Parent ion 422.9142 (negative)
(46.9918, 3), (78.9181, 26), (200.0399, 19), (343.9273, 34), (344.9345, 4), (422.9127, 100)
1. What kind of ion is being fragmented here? [M-H]-
2. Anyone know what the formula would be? C12H13BrN2O4S3
3. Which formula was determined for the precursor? C12H12BrN2O4S3-
4. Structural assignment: CN(c1cccc(NS(=O)(=O)c2ccc(Br)s2)c1)S(C)(=O)=O
5. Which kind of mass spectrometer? Orbitrap ID-X
6. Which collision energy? NCE 20
